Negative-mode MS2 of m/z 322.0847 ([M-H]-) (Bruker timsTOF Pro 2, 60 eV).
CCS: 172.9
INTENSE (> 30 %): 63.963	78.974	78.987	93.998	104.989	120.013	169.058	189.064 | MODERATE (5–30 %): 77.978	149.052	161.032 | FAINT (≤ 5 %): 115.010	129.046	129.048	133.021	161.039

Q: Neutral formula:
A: C12H16F3N3O2S
Q: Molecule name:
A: N-{1-[5-(trifluoromethyl)pyridin-2-yl]piperidin-4-yl}methanesulfonamide
Q: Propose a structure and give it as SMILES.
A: CS(=O)(=O)NC1CCN(c2ccc(C(F)(F)F)cn2)CC1
